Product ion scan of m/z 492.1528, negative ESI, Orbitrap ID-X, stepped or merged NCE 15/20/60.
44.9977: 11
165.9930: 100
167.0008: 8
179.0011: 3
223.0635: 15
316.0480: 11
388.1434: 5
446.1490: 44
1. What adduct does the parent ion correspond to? [M+HCOO]-
2. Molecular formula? C22H26ClN3O5
3. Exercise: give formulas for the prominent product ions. 446.1490 C22H25ClN3O5-, 388.1434 C20H23ClN3O3-, 223.0635 C11H12ClN2O-, 167.0008 C7H4ClN2O-, 165.9930 C7H3ClN2O-
4. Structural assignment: c1(Cl)ccc2c(c1)c(=O)n(C(C)(C)C)n2CC(=O)Nc1cc(OC)c(OC)c(OC)c1
